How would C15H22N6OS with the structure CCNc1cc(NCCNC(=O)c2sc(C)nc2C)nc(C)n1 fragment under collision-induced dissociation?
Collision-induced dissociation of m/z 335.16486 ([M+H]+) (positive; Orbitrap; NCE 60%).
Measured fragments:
Major, >30%: 112.02118 [C5H6NS+], 140.01611 [C6H6NOS+], 153.11305 [C7H13N4+], 183.05838 [C8H11N2OS+]. Moderate, 5-30%: 59.06011 [C2H7N2+], 70.99458, 95.05992 [C5H7N2+], 110.07085 [C5H8N3+], 179.12888 [C9H15N4+]. Minor, <5%: 44.04931 [C2H6N+], 112.08645, 138.10257 [C7H12N3+].
